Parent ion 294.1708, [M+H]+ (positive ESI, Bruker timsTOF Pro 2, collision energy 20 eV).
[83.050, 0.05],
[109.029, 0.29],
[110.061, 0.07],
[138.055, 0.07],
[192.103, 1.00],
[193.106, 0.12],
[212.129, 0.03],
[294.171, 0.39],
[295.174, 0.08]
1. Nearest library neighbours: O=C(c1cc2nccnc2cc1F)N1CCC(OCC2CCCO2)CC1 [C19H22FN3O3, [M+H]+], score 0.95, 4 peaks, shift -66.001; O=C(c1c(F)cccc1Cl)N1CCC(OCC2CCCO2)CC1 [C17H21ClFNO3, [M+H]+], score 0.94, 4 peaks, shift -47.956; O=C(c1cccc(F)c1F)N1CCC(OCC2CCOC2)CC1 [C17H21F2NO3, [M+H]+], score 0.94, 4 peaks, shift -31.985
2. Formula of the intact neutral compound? C16H23NO4
3. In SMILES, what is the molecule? Cc1ccoc1C(=O)N1CCC(OCC2CCOC2)CC1
4. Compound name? 1-(3-methylfuran-2-carbonyl)-4-[(oxolan-3-yl)methoxy]piperidine
